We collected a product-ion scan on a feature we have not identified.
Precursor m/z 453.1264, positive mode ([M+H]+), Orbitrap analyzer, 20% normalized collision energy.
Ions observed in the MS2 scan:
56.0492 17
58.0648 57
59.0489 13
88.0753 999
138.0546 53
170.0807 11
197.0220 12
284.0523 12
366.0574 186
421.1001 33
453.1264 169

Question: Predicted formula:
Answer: C19H24N4O5S2
Question: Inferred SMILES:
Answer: N(C(=O)C1CC(=O)N(CCOC)C1)c1nc2ccc(S(=O)(=O)N3CCCC3)cc2s1
